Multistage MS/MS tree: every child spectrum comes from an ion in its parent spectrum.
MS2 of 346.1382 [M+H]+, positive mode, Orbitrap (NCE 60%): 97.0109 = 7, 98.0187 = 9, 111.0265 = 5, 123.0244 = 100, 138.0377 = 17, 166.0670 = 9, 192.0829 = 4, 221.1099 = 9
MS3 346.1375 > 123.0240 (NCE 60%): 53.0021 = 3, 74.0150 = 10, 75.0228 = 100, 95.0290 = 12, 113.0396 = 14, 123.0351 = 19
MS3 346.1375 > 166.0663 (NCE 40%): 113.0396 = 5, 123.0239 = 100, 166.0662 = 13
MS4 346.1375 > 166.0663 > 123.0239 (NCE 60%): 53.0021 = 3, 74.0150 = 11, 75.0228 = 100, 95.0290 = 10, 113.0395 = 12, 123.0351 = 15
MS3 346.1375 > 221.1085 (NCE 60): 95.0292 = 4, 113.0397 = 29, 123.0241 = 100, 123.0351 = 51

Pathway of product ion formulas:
C18H21FN3OS+ -(C11H17N3S)-> C7H4FO+
C18H21FN3OS+ -(C9H12N2S)-> C9H9FNO+ -(C2H5N)-> C7H4FO+
C18H21FN3OS+ -(C6H7NS)-> C12H14FN2O+
Which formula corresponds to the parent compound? C18H20FN3OS
What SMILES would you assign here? O=C(c1ccc(F)cc1)N1CCN(Cc2nc(C3CC3)cs2)CC1
